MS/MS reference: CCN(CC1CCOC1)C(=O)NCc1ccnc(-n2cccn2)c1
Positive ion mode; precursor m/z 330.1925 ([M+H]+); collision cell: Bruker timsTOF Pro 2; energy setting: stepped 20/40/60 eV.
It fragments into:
#1 (83.049,34%) C5H7O+
#2 (86.060,8%) C4H8NO+
#3 (90.034,3%) C6H4N+
#4 (105.045,3%) C6H5N2+
#5 (117.058,10%)
#6 (130.066,8%)
#7 (130.123,54%) C7H16NO+
#8 (133.040,10%) C7H5N2O+
#9 (137.071,19%) C7H9N2O+
#10 (156.102,13%) C8H14NO2+
#11 (158.072,9%) C9H8N3+
#12 (159.079,13%)
#13 (168.114,3%)
#14 (174.067,3%) C9H8N3O+
#15 (192.105,5%)
#16 (201.078,88%) C10H9N4O+
#17 (330.193,100%) C17H24N5O2+
Collision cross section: 175.1
